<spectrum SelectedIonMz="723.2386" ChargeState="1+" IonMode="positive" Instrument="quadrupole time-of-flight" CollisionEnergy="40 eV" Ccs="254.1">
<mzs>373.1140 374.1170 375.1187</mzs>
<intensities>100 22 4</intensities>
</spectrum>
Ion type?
[2M+Na]+
Based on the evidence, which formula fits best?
C18H17F3N2O2
